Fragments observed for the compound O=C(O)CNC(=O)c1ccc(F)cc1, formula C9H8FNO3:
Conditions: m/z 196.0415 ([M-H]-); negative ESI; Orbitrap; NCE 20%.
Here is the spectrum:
93.034/4
95.030/62
139.020/3
150.035/2
152.051/100
196.041/54
